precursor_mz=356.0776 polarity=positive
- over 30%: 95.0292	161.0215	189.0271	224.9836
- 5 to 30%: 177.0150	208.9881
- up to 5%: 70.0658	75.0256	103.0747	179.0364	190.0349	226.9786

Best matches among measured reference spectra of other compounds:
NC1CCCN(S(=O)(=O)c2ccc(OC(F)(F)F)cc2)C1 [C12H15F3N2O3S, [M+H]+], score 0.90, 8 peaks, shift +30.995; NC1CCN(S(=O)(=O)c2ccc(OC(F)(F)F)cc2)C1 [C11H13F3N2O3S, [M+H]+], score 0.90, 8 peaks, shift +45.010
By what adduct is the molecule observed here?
[M+H]+
Identify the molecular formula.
C13H16F3NO5S
Fragmentation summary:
224.9836 C7H4F3O3S+; 161.0215 C7H4F3O+; 70.0658 C4H8N+
Report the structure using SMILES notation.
COC(=O)C(NS(=O)(=O)c1ccc(OC(F)(F)F)cc1)C(C)C
Which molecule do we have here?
methyl (2S)-3-methyl-2-[4-(trifluoromethoxy)benzenesulfonamido]butanoate
Instrument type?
Bruker timsTOF Pro 2
CE:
40 eV
Collision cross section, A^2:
182.6
